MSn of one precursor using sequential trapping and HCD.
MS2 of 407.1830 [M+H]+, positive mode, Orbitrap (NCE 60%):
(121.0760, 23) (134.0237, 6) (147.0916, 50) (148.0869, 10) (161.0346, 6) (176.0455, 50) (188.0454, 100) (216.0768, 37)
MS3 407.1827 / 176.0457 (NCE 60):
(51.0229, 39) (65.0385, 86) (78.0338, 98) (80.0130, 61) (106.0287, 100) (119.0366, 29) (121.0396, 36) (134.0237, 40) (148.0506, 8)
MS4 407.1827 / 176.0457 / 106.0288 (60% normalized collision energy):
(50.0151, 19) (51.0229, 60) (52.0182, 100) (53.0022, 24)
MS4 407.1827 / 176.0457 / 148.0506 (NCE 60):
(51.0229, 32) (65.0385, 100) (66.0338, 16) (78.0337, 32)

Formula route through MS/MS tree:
C21H23N6O3+, minus C13H17N3O gives C8H6N3O2+, minus C2H2N2O gives C6H4NO+
C21H23N6O3+, minus C13H17N3O gives C8H6N3O2+, minus CO gives C7H6N3O+
{"formula": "C21H22N6O3", "class": "Organoheterocyclic compounds > Diazinanes > Piperazines", "smiles": "O=C(CCCn1ncn2c(cc3occc32)c1=O)N1CCN(c2ccccn2)CC1", "name": "7-{4-OXO-4-[4-(2-PYRIDYL)PIPERAZINO]BUTYL}FURO[2',3':4,5]PYRROLO[1,2-D][1,2,4]TRIAZIN-8(7H)-ONE"}
